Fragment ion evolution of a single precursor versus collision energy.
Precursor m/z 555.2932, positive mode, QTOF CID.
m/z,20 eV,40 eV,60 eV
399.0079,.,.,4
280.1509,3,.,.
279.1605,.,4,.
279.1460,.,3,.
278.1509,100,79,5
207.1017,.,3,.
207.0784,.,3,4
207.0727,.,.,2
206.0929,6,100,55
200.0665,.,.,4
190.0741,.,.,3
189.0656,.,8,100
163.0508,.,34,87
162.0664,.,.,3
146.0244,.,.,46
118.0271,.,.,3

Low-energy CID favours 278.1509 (C14H20N3O3+), whereas high-energy CID favours 189.0656 (C10H9N2O2+).
Ionization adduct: [2M+H]+. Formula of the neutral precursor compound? C14H19N3O3. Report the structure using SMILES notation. C1CN(C(=O)c2cccc(NC(N)=O)c2)C(C)(C)CO1.
